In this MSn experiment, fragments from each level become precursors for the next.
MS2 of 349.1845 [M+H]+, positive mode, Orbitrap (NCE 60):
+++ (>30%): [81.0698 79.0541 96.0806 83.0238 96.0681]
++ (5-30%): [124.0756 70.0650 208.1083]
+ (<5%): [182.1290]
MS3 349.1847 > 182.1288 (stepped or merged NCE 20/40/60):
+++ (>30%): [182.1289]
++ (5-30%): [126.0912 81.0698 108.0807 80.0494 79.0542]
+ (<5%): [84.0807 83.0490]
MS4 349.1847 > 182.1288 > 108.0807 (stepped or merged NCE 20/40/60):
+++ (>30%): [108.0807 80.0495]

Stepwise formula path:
C15H24F3N4O2+ -(C6H8F3NO)-> C9H16N3O+ -(C2H6N2O)-> C7H10N+
formula: C15H23F3N4O2
smiles: Cc1noc(CC2CCCN(C(=O)NC(C(C)C)C(F)(F)F)C2)n1
